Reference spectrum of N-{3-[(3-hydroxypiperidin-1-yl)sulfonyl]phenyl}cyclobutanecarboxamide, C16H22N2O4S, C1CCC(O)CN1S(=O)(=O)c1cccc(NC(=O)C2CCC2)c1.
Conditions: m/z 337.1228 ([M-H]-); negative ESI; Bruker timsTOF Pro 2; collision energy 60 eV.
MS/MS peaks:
strong (>30%): 90.035 [C6H4N-] 145.053 [C9H7NO-] 173.085 [C11H11NO-] 174.092 [C11H12NO-]
medium (5-30%): 92.050 [C6H6N-] 98.061 [C5H8NO-] 108.045 118.030 [C7H4NO-] 156.013 [C6H6NO2S-]
weak (<5%): 63.962 [O2S-] 171.024 [C6H7N2O2S-] 210.023 [C9H8NO3S-]
Ion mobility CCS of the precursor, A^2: 176.4
